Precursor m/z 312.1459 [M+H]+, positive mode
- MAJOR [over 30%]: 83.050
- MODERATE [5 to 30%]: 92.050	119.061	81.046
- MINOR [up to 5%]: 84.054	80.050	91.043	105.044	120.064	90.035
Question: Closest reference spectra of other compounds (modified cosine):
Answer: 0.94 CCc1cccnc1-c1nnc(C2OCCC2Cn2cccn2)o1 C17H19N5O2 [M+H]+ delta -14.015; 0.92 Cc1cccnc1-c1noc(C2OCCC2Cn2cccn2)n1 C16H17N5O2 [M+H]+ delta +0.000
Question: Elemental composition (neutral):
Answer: C16H17N5O2
Question: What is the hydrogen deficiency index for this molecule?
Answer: 11
Question: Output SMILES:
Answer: Cc1cccnc1-c1nnc(C2OCCC2Cn2cccn2)o1
Question: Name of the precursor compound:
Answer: 3-methyl-2-{5-[(2S,3S)-3-[(1H-pyrazol-1-yl)methyl]oxolan-2-yl]-1,3,4-oxadiazol-2-yl}pyridine
Question: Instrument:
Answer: Bruker timsTOF Pro 2
Question: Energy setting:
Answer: 60 eV
Question: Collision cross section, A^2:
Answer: 170.6
